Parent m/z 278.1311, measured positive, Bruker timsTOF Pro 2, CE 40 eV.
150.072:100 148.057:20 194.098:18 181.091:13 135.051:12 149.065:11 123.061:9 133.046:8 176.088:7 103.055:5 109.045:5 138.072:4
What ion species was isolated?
[M+H]+
Neutral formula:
C14H16FN3O2
Which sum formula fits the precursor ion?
C14H17FN3O2+
What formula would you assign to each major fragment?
194.098 C11H13FNO+, 181.091 C10H12FNO+, 150.072 C9H9FN+, 149.065 C9H8FN+, 148.057 C9H7FN+
Structure, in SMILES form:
Cc1nonc1CN1CCOC(c2cccc(F)c2)C1
